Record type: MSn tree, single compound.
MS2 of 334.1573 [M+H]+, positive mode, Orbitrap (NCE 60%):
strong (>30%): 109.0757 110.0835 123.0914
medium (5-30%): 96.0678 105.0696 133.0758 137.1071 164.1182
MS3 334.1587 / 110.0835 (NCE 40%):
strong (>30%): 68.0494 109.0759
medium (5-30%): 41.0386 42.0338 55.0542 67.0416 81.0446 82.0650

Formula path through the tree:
C17H24N3O2S+, minus C11H14NO2S gives C6H10N2+
Determine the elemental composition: C17H23N3O2S
Enter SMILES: Cc1ccc(S(=O)(=O)N2CCC(c3cncn3C)CC2)cc1C
